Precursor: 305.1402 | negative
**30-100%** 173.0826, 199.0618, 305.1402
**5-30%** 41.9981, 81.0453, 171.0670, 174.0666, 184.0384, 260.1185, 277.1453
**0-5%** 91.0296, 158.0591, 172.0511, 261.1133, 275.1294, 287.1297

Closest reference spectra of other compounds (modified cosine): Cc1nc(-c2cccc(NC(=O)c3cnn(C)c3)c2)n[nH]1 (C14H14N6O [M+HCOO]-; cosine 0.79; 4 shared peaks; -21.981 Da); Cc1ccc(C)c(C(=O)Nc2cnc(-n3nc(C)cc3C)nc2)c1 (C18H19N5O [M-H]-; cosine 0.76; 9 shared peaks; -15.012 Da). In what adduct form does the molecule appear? [M-H]-. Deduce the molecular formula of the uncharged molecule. C18H18N4O. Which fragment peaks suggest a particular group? 41.9981 = cyanate. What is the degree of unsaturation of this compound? 12. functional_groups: amide; benzene ring; pyridine; imidazole. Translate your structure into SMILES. Cc1ccc(C)c(C(=O)Nc2ccc(-n3ccnc3C)nc2)c1. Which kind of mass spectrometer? Orbitrap ID-X. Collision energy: 45% (normalized).
